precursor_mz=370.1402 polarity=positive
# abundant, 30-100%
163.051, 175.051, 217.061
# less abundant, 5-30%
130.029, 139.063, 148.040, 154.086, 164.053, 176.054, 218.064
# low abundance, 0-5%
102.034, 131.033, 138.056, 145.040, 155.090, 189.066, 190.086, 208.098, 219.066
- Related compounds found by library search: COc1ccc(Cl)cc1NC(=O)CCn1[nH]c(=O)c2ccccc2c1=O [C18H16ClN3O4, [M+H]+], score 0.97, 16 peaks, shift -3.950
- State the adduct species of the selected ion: [M+H]+
- Which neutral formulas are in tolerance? C20H23N3S2 (-1.1 ppm), C19H19N3O5 (+1.2 ppm), C11H21ClF5N5O (-6.9 ppm); 96 CHNOPSFCl formulas within 10 ppm
- Proposed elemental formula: C19H19N3O5
- Assign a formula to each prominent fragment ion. 217.061 C11H9N2O3+; 175.051 C9H7N2O2+; 163.051 C8H7N2O2+
- double_bond_equivalents: 12
- Which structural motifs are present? amide, methoxy, benzene ring
- 2D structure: COc1ccc(OC)c(NC(=O)CCn2[nH]c(=O)c3ccccc3c2=O)c1
- Which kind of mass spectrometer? Bruker timsTOF Pro 2
- Energy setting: 20/40/60 eV combined
- CCS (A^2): 190.7
